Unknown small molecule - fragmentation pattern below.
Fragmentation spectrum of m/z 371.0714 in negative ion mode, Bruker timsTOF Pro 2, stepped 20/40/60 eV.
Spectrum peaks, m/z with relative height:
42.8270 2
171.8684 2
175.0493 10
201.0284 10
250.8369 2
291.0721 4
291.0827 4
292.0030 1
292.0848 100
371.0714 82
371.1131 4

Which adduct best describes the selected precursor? [M-H]-. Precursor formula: C18H15N2O5S-. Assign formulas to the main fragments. 292.0848 C17H12N2O3-. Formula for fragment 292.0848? C17H12N2O3-. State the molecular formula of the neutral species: C18H16N2O5S. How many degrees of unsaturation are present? 12. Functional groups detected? amide; imide; sulfone; benzene ring. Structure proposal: CN1C(=O)c2ccc(NC(=O)c3cccc(CS(C)(=O)=O)c3)cc2C1=O.
